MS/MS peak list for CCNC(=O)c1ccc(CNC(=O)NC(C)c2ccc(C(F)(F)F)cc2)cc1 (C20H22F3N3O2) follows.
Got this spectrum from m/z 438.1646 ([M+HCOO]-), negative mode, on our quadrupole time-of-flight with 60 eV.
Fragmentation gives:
92.0500 192 C6H6N-
119.0616 71 C7H7N2-
145.0271 999 C7H4F3-
148.0767 237 C9H10NO-
168.0644 143
